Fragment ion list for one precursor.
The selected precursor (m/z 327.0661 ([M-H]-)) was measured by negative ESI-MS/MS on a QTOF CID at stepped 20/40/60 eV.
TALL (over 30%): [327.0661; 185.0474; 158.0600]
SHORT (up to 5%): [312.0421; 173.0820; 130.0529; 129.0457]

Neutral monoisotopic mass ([M-H]-): 327.0661 + 1.0073 = 328.0734 Da
Of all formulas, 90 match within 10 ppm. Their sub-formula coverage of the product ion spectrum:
C9H13ClN10S 0.0 ppm, 100%
C11H10F2N6O4 +0.7 ppm, 100%
C13H16N2O6S +1.4 ppm, 100%
C16H13ClN4O2 +2.1 ppm, 100%
C15H13N4O3P +2.6 ppm, 100%
Candidates C16H13ClN4O2 and C9H13ClN10S explain the spectrum equally; C16H13ClN4O2 is correct (+2.1 ppm, RDBE 12).
Formulas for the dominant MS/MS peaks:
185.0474 C9H5N4O-, loss of C7H7ClO
129.0457 C8H5N2-, loss of C8H7ClN2O2
Compound: COc1cc(Cl)ccc1C(=O)Nc1ccc(-c2nnc[nH]2)cc1; Formula: C16H13ClN4O2
